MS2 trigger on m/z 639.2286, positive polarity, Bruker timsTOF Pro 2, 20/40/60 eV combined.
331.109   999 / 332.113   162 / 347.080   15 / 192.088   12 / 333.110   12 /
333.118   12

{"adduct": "[2M+Na]+", "formula": "C15H20N2O3S", "rdbe": "7"}
